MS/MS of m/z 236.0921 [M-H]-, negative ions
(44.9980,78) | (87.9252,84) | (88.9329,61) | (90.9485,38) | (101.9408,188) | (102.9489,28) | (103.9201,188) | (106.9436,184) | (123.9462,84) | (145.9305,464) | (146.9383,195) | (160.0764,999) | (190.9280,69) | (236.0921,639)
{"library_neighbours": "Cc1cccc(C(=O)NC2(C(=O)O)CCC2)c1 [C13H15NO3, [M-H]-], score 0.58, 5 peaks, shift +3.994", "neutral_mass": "237.1001", "candidate_formulas": "C7H16ClN5O2 (+0.5 ppm), C10H17F2NOS (-2.2 ppm), C12H15NO4 (-3.1 ppm); 5 CHNOPSFCl formulas within 5 ppm", "formula": "C12H15NO4", "instrument": "Orbitrap ID-X", "collision_energy": "20% (normalized)"}
